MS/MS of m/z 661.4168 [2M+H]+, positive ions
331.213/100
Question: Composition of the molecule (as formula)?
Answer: C18H26N4O2
Question: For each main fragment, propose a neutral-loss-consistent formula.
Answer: 331.213 C18H27N4O2+
Question: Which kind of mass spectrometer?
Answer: Bruker timsTOF Pro 2
Question: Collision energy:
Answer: 40 eV
Question: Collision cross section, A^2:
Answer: 255.6
